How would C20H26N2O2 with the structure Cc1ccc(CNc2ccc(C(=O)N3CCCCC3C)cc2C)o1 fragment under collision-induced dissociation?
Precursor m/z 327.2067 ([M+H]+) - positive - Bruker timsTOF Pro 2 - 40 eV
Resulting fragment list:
**MAJOR (> 30 %)** 95.050, 134.061
**MODERATE (5–30 %)** 106.066, 126.092, 228.103
**MINOR (≤ 5 %)** 83.086, 98.097, 105.058, 133.053
Ion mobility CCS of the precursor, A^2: 188.5
